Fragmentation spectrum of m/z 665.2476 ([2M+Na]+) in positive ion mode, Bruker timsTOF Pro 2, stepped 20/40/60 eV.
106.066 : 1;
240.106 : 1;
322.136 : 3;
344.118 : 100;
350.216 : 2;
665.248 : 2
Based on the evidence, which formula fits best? C16H17F2N3O2. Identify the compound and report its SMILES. CC1(C)CCC(C(=O)Nc2cc(-c3cccc(F)c3F)n[nH]2)O1.
